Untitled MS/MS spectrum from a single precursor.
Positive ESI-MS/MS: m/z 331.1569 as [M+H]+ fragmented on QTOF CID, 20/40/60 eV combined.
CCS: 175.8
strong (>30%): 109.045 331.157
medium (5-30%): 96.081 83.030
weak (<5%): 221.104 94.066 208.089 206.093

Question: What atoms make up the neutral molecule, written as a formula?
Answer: C17H19FN4O2
Question: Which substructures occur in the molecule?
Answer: amide, secondary amine, benzene ring, pyrrolidine, aryl fluoride
Question: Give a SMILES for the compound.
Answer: Fc1ccccc1CNC(=O)Cc1noc(C23CCC2CNC3)n1
